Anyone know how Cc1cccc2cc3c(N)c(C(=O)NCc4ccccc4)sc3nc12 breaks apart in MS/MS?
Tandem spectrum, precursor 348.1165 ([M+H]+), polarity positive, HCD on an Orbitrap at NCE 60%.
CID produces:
m/z	RA	label
169.0759	11
186.0371	4
211.0325	3	C12H7N2S+
213.0481	100	C12H9N2S+
241.0431	25	C13H9N2OS+
